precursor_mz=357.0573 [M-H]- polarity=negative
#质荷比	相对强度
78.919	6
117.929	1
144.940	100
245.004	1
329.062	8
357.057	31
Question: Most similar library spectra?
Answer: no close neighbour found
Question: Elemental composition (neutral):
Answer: C13H19BrN4O3
Question: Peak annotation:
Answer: 329.062 C12H18BrN4O2-; 144.940 C3H2BrN2-; 78.919 Br-
Question: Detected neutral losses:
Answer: CO (carbon monoxide) to 329.062
Question: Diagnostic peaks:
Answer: 78.919 = bromide
Question: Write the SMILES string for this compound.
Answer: C(CNC(=O)CN1CCCCC(O)C1=O)n1cc(Br)cn1
Question: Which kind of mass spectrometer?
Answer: Bruker timsTOF Pro 2
Question: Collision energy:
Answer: 20/40/60 eV combined
Question: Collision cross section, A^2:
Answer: 175.7
